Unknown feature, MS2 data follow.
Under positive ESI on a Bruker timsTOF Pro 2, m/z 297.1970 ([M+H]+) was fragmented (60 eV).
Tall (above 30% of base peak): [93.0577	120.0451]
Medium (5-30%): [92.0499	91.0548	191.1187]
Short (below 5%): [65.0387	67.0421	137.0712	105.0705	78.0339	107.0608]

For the [M+H]+ case the neutral comes to 297.1970 - 1.0073 = 296.1897 Da.
The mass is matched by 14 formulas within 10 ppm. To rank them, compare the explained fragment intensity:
C16H25FN2O2 -1.0 ppm, 100%
C19H24N2O +2.9 ppm, 100%
C16H28N2OS -8.5 ppm, 100%
C11H26ClFN6 +1.9 ppm, 73%
C12H21FN8 +8.1 ppm, 70%
Tied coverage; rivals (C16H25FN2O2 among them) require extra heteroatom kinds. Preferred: C19H24N2O, +2.9 ppm, RDBE 9.
Assigned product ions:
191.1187 C11H15N2O+, loss of C8H10
137.0712 C7H9N2O+, loss of C12H16
120.0451 C7H6NO+, loss of C12H19N
93.0577 C6H7N+, loss of C13H18NO
92.0499 C6H6N+, loss of C13H19NO
91.0548 C7H7+, loss of C12H18N2O; benzyl/tropylium
65.0387 C5H5+, loss of C14H20N2O
Possible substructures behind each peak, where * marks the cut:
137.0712 *NC(=O)Cc1cccnc1
120.0451 *C(=O)Cc1cccnc1
93.0577 *Cc1cccnc1
92.0499 *Cc1cccnc1
Solution: N-(2-benzyl-3-methylbutyl)-2-(pyridin-3-yl)acetamide (C19H24N2O), SMILES CC(C)C(CNC(=O)Cc1cccnc1)Cc1ccccc1.
